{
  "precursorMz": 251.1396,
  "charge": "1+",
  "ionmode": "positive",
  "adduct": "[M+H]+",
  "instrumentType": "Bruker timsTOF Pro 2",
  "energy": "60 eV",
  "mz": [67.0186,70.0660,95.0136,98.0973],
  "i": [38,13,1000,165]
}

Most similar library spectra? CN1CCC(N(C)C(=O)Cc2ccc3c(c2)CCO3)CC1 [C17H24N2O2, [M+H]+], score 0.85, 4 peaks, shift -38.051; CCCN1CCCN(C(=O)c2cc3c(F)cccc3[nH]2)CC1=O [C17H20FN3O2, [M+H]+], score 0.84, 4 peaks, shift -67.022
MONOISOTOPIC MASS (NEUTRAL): 250.1317
Which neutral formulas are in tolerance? C13H18N2O3 (+2.3 ppm), C12H23ClO3 (-5.0 ppm), C8H19ClN6O (+5.7 ppm), C13H21ClF2 (+9.4 ppm); 10 CHNOPSFCl formulas within 10 ppm
Molecular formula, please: C13H18N2O3
Determine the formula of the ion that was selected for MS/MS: C13H19N2O3+
Elucidated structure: CC(=O)N1CCC(CNC(=O)c2ccoc2)CC1
